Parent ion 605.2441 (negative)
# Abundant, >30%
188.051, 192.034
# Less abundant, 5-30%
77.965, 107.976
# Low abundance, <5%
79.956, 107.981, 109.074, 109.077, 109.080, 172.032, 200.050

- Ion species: [2M-H]-
- Monoisotopic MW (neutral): 303.1253
- Best-fit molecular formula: C12H21N3O4S
- PRECURSOR_FORMULA: C24H41N6O8S2-
- Top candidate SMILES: CC(C)c1nc(S(=O)(=O)NCC(C(=O)O)C(C)C)c[nH]1
- Instrument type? Bruker timsTOF Pro 2
- Collision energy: 60 eV
- Collision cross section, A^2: 229.2
